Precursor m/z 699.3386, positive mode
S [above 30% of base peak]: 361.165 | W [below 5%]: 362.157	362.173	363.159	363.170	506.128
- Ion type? [2M+Na]+
- Formula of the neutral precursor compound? C19H22N4O2
- Instrument: Bruker timsTOF Pro 2
- CE: 20 eV
- CCS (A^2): 254.0
